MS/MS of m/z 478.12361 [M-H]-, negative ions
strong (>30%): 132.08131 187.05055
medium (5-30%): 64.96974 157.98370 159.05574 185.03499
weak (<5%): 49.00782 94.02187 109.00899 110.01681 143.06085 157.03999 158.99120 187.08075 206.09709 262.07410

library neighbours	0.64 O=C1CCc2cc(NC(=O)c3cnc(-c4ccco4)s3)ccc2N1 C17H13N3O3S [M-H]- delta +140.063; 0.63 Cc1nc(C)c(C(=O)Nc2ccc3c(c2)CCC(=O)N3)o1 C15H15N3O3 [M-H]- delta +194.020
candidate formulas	C17H32ClFNO7PS (-0.2 ppm), C25H22FN3O4S (-1.3 ppm), C12H21F4N9O5S (-2.8 ppm), C23H27FNO5PS (-4.7 ppm); 177 CHNOPSFCl formulas within 5 ppm
formula	C25H22FN3O4S
precursor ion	C25H21FN3O4S-
fragments	187.05055 C10H7N2O2-, 159.05574 C9H7N2O-, 132.08131 C9H10N-
smiles	CC1Cc2ccccc2N1S(=O)(=O)c1ccc(F)c(C(=O)Nc2ccc3c(c2)CCC(=O)N3)c1
instrument	Orbitrap ID-X
collision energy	NCE 60%
